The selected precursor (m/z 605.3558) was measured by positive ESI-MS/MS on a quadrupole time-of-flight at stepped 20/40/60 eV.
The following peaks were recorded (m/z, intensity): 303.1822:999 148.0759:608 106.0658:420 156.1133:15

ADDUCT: [2M+H]+
NEUTRAL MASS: 302.1743
FORMULA: C16H22N4O2
PRECURSOR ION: C32H45N8O4+
SMILES: CC(=O)Nc1ccc(CNc2nnc(CC(C)(C)C)o2)cc1
